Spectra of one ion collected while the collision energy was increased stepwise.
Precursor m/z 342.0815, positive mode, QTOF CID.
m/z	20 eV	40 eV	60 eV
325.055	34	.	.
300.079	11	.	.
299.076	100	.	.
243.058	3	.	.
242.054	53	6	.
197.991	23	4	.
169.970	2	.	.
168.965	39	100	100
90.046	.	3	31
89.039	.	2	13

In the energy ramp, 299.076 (C13H20BrN2O+) starts as the base peak and 168.965 (C7H6Br+) ends as it.
{"adduct": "[M+H]+", "fragments": "325.055 C14H18BrN2O2+, 299.076 C13H20BrN2O+, 242.054 C11H17BrN+, 197.991 C8H9BrN+, 168.965 C7H6Br+, 90.046 C7H6+, 89.039 C7H5+", "formula": "C14H20BrN3O2", "smiles": "CC(C)CN(Cc1ccccc1Br)C(=O)CNC(N)=O"}
